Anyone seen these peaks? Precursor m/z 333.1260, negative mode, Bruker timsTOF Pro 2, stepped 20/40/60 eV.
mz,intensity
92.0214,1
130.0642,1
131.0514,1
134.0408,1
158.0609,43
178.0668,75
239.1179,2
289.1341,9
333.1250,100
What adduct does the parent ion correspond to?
[M-H]-
Provide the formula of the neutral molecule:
C17H19FN2O4
Fragment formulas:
289.1341 C16H18FN2O2-; 178.0668 C10H9FNO-; 158.0609 C10H8NO-
Propose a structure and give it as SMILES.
CC1(C(=O)O)CCN(C(=O)c2cc(N3CCCC3=O)ccc2F)C1
